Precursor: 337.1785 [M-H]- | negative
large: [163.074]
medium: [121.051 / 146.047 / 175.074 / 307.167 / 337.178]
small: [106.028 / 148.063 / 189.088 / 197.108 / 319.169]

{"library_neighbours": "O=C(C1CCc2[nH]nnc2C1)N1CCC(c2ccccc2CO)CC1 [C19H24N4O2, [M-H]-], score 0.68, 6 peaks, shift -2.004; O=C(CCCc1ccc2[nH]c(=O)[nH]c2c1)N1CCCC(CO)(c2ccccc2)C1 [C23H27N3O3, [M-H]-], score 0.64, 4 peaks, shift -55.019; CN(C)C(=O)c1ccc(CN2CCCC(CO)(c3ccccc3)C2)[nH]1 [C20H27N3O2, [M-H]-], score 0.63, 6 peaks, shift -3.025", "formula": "C18H22N6O", "groups": "alcohol, benzene ring, piperidine, pyrazole, pyrimidine", "smiles": "c12cnn(C)c1nc(N1CCC(c3ccccc3)C(CO)C1)nc2N", "instrument": "Bruker timsTOF Pro 2", "collision_energy": "40 eV", "ccs": "184.3"}
